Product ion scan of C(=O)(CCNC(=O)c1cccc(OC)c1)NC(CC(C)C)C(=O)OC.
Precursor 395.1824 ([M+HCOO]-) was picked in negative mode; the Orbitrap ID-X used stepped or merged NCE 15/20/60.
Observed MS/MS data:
{"data": [[41.9979,206],[44.9976,369],[110.0966,31],[150.0548,282],[154.0861,51],[166.0859,276],[317.1483,1000],[349.1746,100]]}
